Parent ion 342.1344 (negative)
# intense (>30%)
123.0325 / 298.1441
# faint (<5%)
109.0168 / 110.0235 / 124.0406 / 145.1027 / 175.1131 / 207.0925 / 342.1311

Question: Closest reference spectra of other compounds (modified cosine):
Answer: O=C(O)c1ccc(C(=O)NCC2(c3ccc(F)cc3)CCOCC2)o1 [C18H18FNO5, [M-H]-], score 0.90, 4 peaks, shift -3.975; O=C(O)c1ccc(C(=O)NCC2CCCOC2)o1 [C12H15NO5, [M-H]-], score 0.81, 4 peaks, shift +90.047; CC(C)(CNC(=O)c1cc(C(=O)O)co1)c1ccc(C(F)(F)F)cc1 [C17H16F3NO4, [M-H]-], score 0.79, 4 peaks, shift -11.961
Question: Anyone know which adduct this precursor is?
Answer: [M-H]-
Question: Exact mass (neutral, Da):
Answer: 343.1420
Question: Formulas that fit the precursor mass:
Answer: C19H21NO5 (-0.9 ppm), C14H30ClNO2S2 (+3.0 ppm), C9H20ClF2N9O (-8.9 ppm); 53 CHNOPSFCl formulas within 10 ppm
Question: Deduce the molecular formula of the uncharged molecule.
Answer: C19H21NO5
Question: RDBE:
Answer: 10
Question: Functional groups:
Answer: carboxylic acid, amide, benzene ring, furan
Question: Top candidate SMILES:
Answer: Cc1ccccc1C1(CNC(=O)c2ccc(C(=O)O)o2)CCOCC1
Question: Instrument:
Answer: Bruker timsTOF Pro 2
Question: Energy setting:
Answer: stepped 20/40/60 eV
Question: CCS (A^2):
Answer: 200.4
